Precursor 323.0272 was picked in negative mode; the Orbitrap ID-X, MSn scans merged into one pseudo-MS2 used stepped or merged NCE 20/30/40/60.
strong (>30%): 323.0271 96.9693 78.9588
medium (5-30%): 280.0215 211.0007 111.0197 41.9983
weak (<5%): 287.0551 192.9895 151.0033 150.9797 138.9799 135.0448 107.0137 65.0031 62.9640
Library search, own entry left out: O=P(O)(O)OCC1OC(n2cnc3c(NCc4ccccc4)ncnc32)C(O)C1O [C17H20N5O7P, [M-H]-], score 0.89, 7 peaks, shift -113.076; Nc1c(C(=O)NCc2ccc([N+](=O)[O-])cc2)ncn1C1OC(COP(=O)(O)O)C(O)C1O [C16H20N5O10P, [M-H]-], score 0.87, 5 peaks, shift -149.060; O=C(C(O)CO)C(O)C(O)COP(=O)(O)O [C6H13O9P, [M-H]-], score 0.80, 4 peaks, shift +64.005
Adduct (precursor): [M-H]-
Neutral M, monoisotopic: 324.0359
Possible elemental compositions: C9H16ClF3N2OS2 (0.0 ppm), C11H14ClFN2O4S (-0.6 ppm), C13H13N2O4PS (+3.4 ppm), C9H13N2O9P (-4.3 ppm), C10H13ClN2O8 (-4.8 ppm); 59 CHNOPSFCl formulas within 5 ppm
Empirical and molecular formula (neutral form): C9H13N2O9P
Top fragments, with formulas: 280.0215 C8H11NO8P-; 211.0007 C5H8O7P-; 150.9797 C3H4O5P-; 138.9799 C2H4O5P-; 111.0197 C4H3N2O2-; 96.9693 H2O4P-; 78.9588 O3P-; 41.9983 CNO-
Compound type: Nucleosides, nucleotides, and analogues > Pyrimidine nucleotides > Pyrimidine ribonucleotides
State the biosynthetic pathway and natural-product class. Carbohydrates / Nucleosides
Compound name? Uridine 5'-monophosphate
SMILES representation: O=c1ccn(C2OC(COP(=O)(O)O)C(O)C2O)c(=O)[nH]1
Where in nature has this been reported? Homo sapiens, Caenorhabditis elegans, Escherichia coli
